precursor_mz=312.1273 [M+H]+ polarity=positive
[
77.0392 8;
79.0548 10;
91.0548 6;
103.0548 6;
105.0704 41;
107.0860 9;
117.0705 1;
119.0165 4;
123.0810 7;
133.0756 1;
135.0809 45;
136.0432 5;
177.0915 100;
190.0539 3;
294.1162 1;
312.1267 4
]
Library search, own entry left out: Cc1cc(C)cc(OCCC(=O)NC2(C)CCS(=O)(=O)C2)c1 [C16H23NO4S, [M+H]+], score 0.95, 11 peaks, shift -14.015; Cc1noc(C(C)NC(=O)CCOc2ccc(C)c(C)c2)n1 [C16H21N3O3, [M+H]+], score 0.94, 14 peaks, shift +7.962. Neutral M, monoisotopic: 311.1191. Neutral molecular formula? C15H21NO4S. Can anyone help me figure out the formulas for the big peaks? 177.0915 C11H13O2+, 135.0809 C9H11O+, 105.0704 C8H9+. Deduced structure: Cc1ccc(OCCC(=O)NC2CCS(=O)(=O)C2)cc1C. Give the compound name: 3-(3,4-dimethylphenoxy)-N-(1,1-dioxo-1lambda6-thiolan-3-yl)propanamide. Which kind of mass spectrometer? Bruker timsTOF Pro 2. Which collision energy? 20/40/60 eV combined. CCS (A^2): 182.6.
